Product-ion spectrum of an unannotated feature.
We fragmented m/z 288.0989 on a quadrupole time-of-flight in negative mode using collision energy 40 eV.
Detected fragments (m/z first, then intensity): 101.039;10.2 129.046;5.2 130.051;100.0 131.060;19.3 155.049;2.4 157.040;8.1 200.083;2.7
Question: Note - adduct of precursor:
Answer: [M-H]-
Question: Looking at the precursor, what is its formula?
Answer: C14H14N3O4-
Question: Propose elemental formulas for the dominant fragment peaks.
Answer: 157.040 C9H5N2O-; 131.060 C8H7N2-; 130.051 C5H8NO3-; 129.046 C8H5N2-
Question: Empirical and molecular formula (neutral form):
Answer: C14H15N3O4
Question: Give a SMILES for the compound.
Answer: [nH]1nc(CC(=O)N2CCOC(C(=O)O)C2)c2ccccc12
